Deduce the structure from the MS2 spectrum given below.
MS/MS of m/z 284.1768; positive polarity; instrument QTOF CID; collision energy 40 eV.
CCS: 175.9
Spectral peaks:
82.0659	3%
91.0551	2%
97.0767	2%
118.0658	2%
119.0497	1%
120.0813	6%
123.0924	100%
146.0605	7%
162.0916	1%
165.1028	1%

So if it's [M+H]+, the molecule itself is 284.1768 - 1.0073 = 283.1695 Da.
Mass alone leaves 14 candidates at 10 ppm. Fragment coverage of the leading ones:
C14H22FN3O2 -0.3 ppm, 94%
C17H21N3O +3.7 ppm, 100%
C14H25N3OS -8.2 ppm, 94%
Assigned: C17H21N3O; ppm error +3.7; rings + double bonds 9.
Annotated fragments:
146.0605 C9H8NO+, loss of C8H14N2
123.0924 C7H11N2+, loss of C10H11NO
120.0813 C8H10N+, loss of C9H12N2O
The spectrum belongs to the C17H21N3O compound c1ccc2c(c1)CN(C(=O)CC(C)c1c(C)n[nH]c1C)C2.
